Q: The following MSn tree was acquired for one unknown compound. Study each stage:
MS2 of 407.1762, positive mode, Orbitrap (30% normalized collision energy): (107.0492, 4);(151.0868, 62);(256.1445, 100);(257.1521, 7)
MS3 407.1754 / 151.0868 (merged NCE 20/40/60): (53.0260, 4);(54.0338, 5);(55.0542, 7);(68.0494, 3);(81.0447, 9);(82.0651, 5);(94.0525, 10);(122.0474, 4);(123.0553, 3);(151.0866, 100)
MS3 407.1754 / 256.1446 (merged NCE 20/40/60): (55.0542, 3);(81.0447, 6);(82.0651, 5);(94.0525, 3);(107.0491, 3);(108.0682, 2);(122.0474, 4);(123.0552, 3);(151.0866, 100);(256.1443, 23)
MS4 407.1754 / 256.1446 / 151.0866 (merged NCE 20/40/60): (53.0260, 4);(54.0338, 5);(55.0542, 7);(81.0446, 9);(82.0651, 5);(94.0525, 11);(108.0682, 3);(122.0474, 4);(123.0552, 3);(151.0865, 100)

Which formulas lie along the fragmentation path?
C19H27N4O4S+, minus C11H16N2O3S gives C8H11N2O+
C19H27N4O4S+, minus C4H9NO3S gives C15H18N3O+, minus C7H7N gives C8H11N2O+
{"adduct": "[M+H]+", "formula": "C19H26N4O4S", "name": "1-methyl-N-{4-[(4-morpholinylsulfonyl)methyl]phenyl}-3-propyl-1H-pyrazole-5-carboxamide", "smiles": "CCCc1cc(C(=O)Nc2ccc(CS(=O)(=O)N3CCOCC3)cc2)n(C)n1"}
